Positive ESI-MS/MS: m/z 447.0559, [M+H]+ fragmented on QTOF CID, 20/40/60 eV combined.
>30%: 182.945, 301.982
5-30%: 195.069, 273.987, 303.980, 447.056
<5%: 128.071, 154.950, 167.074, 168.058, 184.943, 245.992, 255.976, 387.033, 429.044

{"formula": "C20H19BrN2O5", "name": "2-{4-[3-(3-bromobenzamido)benzoyl]morpholin-2-yl}acetic acid", "smiles": "O=C(O)CC1CN(C(=O)c2cccc(NC(=O)c3cccc(Br)c3)c2)CCO1"}
